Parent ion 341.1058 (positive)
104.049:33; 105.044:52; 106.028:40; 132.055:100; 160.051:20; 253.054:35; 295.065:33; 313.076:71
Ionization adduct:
[M+H]+
Molecular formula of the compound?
C17H16N4O2S
For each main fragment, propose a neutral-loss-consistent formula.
313.076 C15H13N4O2S+, 295.065 C15H11N4OS+, 253.054 C13H9N4S+
Annotated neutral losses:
C2H4 (ethylene) to 313.076; C2H6O (ethanol) to 295.065
Predicted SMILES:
CCOC(=O)CSc1nnc(-c2cccnc2)n1-c1ccccc1
Which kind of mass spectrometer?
Orbitrap ID-X
Which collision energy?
45% (normalized)
